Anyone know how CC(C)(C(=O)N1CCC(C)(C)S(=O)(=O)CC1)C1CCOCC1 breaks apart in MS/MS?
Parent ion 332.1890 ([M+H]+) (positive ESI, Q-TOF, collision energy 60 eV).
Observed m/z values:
masses = { 67.056,71.050,79.054,80.062,81.072,83.049,83.087,85.066,94.078,95.086,97.102,104.016,107.085,109.101,111.082,122.027,127.112 };
heights = { 0.07,0.08,0.10,0.09,0.43,0.42,0.57,0.23,0.06,0.08,0.18,0.14,0.08,1.00,0.15,0.30,0.39 };
